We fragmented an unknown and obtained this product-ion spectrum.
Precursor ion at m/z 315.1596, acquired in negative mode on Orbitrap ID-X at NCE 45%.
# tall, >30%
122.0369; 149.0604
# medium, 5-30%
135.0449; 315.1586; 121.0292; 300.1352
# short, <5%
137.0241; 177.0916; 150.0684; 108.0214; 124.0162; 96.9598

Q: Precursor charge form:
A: [M-H]-
Q: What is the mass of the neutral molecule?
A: 316.1675
Q: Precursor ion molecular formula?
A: C19H23O4-
Q: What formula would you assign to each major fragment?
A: 300.1352 C18H20O4-, 149.0604 C9H9O2-, 135.0449 C8H7O2-, 122.0369 C7H6O2-, 121.0292 C7H5O2-
Q: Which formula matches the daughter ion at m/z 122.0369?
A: C7H6O2-
Q: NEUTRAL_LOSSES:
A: CH3 (a methyl radical) to 300.1352
Q: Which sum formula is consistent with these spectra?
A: C19H24O4
Q: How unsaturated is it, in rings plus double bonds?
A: 8
Q: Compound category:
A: Dibenzylbutane lignans
Q: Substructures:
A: phenol, methoxy, benzene ring
Q: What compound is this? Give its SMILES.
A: COc1cc(CC(C)C(C)Cc2ccc(O)c(O)c2)ccc1O
